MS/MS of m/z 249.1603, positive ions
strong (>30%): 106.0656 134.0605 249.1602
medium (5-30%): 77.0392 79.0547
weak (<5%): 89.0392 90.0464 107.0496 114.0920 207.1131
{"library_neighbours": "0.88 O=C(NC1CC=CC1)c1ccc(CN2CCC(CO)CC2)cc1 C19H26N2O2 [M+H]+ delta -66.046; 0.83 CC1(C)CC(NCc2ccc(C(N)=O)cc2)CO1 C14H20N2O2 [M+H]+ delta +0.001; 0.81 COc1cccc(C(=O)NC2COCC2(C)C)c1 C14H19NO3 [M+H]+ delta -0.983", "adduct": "[M+H]+", "neutral_mass": "248.1525", "formula": "C14H20N2O2", "groups": "amide; tertiary amine; benzene ring", "smiles": "C1C(C)COCCN1Cc1ccc(C(N)=O)cc1", "instrument": "Bruker timsTOF Pro 2", "collision_energy": "stepped 20/40/60 eV", "ccs": "160.4"}
